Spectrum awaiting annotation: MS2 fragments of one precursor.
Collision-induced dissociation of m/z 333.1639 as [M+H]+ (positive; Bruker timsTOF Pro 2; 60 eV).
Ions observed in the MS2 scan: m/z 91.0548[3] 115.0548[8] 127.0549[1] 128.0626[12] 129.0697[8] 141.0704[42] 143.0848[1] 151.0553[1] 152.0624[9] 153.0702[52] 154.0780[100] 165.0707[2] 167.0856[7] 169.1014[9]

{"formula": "C18H24N2O2S", "smiles": "C(C)c1ccc2ccccc2c1CN1CCC(S(N)(=O)=O)CC1", "name": "1-[(2-ethylnaphthalen-1-yl)methyl]piperidine-4-sulfonamide"}
